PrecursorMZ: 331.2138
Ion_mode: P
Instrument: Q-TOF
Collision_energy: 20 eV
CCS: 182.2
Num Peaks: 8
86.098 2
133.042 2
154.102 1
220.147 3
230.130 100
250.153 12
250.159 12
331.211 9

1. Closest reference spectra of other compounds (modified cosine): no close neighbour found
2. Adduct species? [M+H]+
3. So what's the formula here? C18H26N4O2
4. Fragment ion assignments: 230.130 C13H16N3O+
5. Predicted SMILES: COC1CCN(C2CCCC2N(C)C(=O)c2ccc(C#N)n2C)C1
